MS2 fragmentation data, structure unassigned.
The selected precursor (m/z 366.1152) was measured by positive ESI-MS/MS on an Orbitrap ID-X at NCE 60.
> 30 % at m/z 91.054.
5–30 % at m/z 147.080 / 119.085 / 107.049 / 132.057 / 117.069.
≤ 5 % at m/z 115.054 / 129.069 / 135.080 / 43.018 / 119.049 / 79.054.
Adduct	[M+H-H2O]+
Formula	C21H21NO4S
Smiles	COc1ccccc1C1(C(=O)NCC(O)(c2ccoc2)c2cccs2)CC1
